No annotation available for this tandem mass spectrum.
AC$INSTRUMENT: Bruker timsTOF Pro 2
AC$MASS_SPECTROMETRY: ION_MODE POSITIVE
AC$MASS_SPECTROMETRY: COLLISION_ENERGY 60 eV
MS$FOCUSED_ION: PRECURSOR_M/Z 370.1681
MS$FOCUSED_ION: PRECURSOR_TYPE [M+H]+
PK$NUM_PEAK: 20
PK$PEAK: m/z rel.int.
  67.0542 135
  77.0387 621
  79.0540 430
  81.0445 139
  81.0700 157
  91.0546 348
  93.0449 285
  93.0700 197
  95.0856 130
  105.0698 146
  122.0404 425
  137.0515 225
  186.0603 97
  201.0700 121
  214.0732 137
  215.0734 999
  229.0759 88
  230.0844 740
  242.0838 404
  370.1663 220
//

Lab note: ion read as [M+H]+, so M = 370.1681 - 1.0073 = 369.1608 Da.
Accurate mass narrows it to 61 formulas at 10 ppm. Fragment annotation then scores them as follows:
C10H22F2N9O2P +1.7 ppm, 98%
C19H20FN5O2 +2.0 ppm, 98%
C12H28N5O4PS +2.3 ppm, 98%
Parsimony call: C19H20FN5O2 (+2.0 ppm, RDBE 12) beats C10H22F2N9O2P, which covers the fragments equally but needs more heteroatom kinds.
Product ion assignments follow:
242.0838 C12H9FN5+, loss of C7H12O2
230.0844 C11H9FN5+, loss of C8H12O2
215.0734 C11H8FN4+, loss of C8H13NO2
105.0698 C8H9+, loss of C11H12FN5O2
93.0700 C7H9+, loss of C12H12FN5O2
91.0546 C7H7+, loss of C12H14FN5O2
81.0700 C6H9+, loss of C13H12FN5O2
79.0540 C6H7+, loss of C13H14FN5O2
77.0387 C6H5+, loss of C13H16FN5O2; phenyl
Identified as OC1C2CC(CNc3ccc4nnc(-c5ccc(F)cc5)n4n3)C(C2)C1O (molecular formula C19H20FN5O2).
